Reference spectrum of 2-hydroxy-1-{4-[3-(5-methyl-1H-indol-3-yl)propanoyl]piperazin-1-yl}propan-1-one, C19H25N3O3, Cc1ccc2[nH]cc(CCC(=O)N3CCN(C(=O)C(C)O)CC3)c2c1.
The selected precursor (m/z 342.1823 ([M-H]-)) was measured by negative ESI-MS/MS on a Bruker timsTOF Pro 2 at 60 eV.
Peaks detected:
{72.0461 90 "C3H6NO-", 83.0621 45 "C4H7N2-", 84.0448 22 "C4H6NO-", 85.0771 67 "C4H9N2-", 88.0429 35, 113.0723 22 "C5H9N2O-", 125.0713 100 "C6H9N2O-", 127.0865 86 "C6H11N2O-"}
Collision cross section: 178.9
